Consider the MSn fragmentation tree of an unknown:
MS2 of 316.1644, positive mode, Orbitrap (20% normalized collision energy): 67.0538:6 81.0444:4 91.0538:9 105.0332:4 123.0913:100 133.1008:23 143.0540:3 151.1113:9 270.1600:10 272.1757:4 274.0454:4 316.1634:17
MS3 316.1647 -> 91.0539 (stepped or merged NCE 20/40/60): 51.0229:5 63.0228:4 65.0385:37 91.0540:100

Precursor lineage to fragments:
C17H22N3O3+ -(C10H15N3O3)-> C7H7+
{"adduct": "[M+H]+", "formula": "C17H21N3O3", "smiles": "CC(C)n1ccc(CN2CCOc3ccccc3C2C(=O)O)n1"}
